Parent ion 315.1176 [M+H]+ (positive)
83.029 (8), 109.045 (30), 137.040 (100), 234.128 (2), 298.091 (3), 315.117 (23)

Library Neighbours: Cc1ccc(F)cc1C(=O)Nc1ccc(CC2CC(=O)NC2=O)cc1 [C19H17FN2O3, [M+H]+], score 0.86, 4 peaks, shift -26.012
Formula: C14H19FN2O3S
Precursor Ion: C14H20FN2O3S+
Fragments: 137.040 C8H6FO+; 109.045 C7H6F+
Diagnostic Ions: 109.045 = fluorobenzyl
Smiles: Cc1ccc(F)c(C(=O)N2CCCC(CS(N)(=O)=O)C2)c1
Instrument: Bruker timsTOF Pro 2
Collision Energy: stepped 20/40/60 eV
Ccs: 166.0
